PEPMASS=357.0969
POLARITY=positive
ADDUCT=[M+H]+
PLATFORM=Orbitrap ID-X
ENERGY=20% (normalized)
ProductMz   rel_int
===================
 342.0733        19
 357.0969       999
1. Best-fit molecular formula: C19H16O7
2. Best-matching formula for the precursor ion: C19H17O7+
3. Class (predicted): Phenylpropanoids and polyketides > Flavonoids > O-methylated flavonoids
4. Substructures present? methoxy, benzene ring
5. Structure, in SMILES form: COc1ccc(-c2oc3cc4c(c(OC)c3c(=O)c2OC)OCO4)cc1
